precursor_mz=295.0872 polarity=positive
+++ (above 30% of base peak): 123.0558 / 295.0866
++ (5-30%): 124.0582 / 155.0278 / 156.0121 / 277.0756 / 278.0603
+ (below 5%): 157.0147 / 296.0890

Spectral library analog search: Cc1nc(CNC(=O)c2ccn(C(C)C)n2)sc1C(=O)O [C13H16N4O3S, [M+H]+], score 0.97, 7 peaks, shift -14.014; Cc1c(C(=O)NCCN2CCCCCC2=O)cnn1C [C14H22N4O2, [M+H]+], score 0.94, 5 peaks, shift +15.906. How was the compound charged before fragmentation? [M+H]+. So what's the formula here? C12H14N4O3S. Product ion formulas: 278.0603 C12H12N3O3S+, 277.0756 C12H13N4O2S+, 156.0121 C6H6NO2S+, 155.0278 C6H7N2OS+, 123.0558 C6H7N2O+. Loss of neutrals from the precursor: H3N (ammonia) to 278.0603; H2O (water) to 277.0756. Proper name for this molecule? 2-{[(1,5-dimethyl-1H-pyrazol-3-yl)formamido]methyl}-4-methyl-1,3-thiazole-5-carboxylic acid. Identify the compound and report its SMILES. Cc1nc(CNC(=O)c2cc(C)n(C)n2)sc1C(=O)O. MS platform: Bruker timsTOF Pro 2. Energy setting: 20 eV.
